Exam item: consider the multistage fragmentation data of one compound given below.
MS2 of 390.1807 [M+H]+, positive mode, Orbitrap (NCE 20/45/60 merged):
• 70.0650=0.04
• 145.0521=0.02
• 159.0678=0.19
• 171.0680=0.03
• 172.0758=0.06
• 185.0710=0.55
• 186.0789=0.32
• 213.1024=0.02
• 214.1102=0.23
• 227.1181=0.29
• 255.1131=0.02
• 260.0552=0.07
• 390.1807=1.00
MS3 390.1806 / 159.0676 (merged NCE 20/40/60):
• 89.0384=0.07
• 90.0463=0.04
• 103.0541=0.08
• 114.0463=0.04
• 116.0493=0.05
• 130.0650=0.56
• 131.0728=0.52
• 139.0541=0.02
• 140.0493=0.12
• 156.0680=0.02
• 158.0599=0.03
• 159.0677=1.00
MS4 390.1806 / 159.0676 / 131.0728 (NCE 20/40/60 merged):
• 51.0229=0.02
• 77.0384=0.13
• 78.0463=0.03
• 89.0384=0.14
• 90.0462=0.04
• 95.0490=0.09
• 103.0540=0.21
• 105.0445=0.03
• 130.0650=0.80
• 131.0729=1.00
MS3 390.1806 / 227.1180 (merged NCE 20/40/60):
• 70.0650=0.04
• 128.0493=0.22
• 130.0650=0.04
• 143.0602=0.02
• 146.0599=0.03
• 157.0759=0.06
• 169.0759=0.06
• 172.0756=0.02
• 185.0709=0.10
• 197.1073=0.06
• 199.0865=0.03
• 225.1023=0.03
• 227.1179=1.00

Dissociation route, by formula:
C23H24N3O3+, minus C13H15N2O2 gives C10H9NO+, minus CO gives C9H9N+
C23H24N3O3+, minus C9H9NO2 gives C14H15N2O+
- What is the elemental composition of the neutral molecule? C23H23N3O3
- Output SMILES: CC(=O)c1ccc(NC(=O)COc2cccc3ccc(N4CCCC4)nc23)cc1
